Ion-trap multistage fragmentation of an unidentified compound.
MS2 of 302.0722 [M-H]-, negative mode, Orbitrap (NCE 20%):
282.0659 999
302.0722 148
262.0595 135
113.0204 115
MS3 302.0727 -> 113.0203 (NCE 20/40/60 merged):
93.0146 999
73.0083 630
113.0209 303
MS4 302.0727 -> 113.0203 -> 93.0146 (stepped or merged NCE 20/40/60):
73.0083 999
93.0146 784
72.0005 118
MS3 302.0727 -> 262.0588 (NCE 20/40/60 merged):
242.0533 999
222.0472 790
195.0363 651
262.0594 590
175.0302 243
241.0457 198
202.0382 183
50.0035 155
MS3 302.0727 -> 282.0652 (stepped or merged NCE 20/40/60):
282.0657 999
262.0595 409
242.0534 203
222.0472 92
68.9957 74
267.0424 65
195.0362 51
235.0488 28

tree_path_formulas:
C13H9F5N3- -(C7H6F3N3)-> C6H3F2- -(FH)-> C6H2F-
C13H9F5N3- -(F2H2)-> C13H7F3N3-
C13H9F5N3- -(FH)-> C13H8F4N3-
1. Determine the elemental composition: C13H10F5N3
2. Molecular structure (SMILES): Cc1nc(NCc2c(F)cccc2F)cc(C(F)(F)F)n1
3. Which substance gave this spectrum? N-[(2,6-difluorophenyl)methyl]-2-methyl-6-(trifluoromethyl)pyrimidin-4-amine
